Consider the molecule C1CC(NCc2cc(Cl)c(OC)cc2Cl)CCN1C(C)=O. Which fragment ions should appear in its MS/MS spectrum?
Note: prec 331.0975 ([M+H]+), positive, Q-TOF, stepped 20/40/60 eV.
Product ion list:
strong (>30%): 188.9875 [C8H7Cl2O+]
medium (5-30%): 138.9954 [C7H4ClO+] 111.0001 [C6H4Cl+] 75.0236
weak (<5%): 160.9428
